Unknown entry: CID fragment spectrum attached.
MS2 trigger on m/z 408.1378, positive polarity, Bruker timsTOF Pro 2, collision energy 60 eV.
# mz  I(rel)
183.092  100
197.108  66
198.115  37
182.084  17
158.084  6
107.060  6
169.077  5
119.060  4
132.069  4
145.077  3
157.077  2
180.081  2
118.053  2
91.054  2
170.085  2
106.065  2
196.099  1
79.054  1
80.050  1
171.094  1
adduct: [M+H]+
formula: C22H21N3O3S
groups: lactam; aniline nitrogen; sulfonamide; benzene ring
smiles: Cc1ccc(Nc2ccccc2NS(=O)(=O)c2ccc3c(c2)CCC(=O)N3)cc1
name: N-{2-[(4-methylphenyl)amino]phenyl}-2-oxo-1,2,3,4-tetrahydroquinoline-6-sulfonamide
